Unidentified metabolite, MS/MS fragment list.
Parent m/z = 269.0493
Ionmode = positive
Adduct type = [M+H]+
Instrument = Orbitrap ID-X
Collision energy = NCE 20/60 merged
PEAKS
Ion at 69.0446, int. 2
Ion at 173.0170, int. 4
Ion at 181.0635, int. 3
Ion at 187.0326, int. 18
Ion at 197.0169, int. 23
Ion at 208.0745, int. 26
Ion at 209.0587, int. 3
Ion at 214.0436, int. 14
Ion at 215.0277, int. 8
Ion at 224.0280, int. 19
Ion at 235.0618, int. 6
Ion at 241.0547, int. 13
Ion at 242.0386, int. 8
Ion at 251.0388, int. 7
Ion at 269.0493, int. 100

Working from [M+H]+: M = 269.0493 - 1.0073 = 268.0420 Da.
Candidates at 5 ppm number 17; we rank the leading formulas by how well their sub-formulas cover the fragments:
C13H8N4OS +0.5 ppm, 100%
C7H7F3N4O4 +0.3 ppm, 75%
C12H10ClFN2O2 +2.0 ppm, 75%
C8H11F2N2O4P -1.6 ppm, 44%
Formula C13H8N4OS matches the most product ion signal (+0.5 ppm, 12 rings plus double bonds).
Taking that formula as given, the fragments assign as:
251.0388 C13H7N4S+, loss of water (H2O)
241.0547 C12H9N4S+, loss of carbon monoxide (CO)
224.0280 C12H6N3S+, loss of formamide (or NH3 + CO) (CH3NO)
173.0170 C9H5N2S+, loss of C4H4N2O
Hence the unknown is O=C1Nc2ccc3ncsc3c2C1=Cc1cnc[nH]1, corresponding to C13H8N4OS.
This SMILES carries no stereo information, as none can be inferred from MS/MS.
